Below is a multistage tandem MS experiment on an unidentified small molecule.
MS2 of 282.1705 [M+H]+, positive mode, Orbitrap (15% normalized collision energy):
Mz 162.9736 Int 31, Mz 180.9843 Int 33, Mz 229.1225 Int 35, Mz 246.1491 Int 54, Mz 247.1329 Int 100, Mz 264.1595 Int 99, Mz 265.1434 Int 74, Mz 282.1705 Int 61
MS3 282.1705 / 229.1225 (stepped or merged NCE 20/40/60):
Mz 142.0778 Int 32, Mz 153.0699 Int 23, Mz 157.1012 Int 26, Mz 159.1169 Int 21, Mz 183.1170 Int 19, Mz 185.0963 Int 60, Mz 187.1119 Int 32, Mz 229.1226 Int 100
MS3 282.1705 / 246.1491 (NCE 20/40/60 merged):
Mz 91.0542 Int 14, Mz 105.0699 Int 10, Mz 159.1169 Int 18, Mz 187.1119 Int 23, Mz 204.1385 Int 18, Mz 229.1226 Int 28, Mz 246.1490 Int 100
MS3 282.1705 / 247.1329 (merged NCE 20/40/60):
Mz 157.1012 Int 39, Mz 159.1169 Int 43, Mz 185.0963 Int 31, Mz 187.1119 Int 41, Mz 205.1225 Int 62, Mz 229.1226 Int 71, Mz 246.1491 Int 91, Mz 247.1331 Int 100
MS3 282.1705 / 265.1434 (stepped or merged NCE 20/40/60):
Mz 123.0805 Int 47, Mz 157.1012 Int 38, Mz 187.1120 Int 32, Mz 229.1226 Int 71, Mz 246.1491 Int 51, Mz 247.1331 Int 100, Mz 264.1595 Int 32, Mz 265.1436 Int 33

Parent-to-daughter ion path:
C15H24NO4+, minus H7NO2 gives C15H17O2+
C15H24NO4+, minus H4O2 gives C15H20NO2+
C15H24NO4+, minus H5NO gives C15H19O3+
C15H24NO4+, minus H3N gives C15H21O4+
{"formula": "C15H23NO4", "class": "Fatty acids and conjugates", "smiles": "CC1CC(=CCC(CC(N)=O)CC(=O)O)C(=O)C(C)C1", "name": "Secocycloheximide A"}
